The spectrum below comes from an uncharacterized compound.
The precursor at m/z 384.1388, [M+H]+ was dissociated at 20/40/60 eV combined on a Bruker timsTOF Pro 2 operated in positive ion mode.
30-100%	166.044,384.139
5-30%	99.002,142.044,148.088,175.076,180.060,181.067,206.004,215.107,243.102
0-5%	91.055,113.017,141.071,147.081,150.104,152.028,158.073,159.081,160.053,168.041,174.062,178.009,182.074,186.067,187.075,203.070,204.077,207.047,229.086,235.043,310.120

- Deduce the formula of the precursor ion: C20H22N3O3S+
- Annotate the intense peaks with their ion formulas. 175.076 C11H11O2+; 166.044 C7H8N3S+; 148.088 C8H10N3+
- Seeing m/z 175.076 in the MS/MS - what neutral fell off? C9H11N3OS
- What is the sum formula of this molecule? C20H21N3O3S
- Substructure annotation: phenol, thioether, benzene ring
- Proposed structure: C=CCn1c(SCc2cc(=O)oc3cc(O)c(CC)cc23)nnc1C1CC1
